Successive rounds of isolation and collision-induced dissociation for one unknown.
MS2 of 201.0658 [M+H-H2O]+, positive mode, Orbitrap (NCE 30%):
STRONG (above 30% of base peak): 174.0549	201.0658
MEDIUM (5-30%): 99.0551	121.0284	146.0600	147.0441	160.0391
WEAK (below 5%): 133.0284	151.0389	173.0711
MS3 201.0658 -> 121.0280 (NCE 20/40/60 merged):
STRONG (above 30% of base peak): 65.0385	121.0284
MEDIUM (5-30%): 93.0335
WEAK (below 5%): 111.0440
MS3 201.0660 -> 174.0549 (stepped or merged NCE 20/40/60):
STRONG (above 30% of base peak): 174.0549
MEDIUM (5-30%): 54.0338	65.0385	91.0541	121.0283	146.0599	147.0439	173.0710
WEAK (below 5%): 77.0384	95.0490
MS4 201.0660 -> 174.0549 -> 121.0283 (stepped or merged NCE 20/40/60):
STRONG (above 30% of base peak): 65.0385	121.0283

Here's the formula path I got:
C11H9N2O2+ -(C4H4N2)-> C7H5O2+
C11H9N2O2+ -(CHN)-> C10H8NO2+ -(C3H3N)-> C7H5O2+
FORMULA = C11H10N2O3
SMILES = Cn1cc(Oc2ccccc2C(=O)O)cn1
